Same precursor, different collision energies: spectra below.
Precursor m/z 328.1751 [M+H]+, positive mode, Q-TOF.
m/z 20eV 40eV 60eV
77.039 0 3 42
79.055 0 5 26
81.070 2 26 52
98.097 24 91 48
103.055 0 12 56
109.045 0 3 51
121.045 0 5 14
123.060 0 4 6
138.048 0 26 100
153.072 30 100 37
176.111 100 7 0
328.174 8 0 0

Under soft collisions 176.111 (C8H18NOS+) leads; under hard collisions 138.048 (C8H7FO+) leads.
{"fragments": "176.111 C8H18NOS+; 153.072 C9H10FO+; 138.048 C8H7FO+; 121.045 C8H6F+; 109.045 C7H6F+; 103.055 C8H7+; 98.097 C6H12N+; 81.070 C6H9+", "formula": "C17H26FNO2S", "smiles": "CCS(=O)C1CCCCC1NC(C)c1ccc(F)c(OC)c1"}
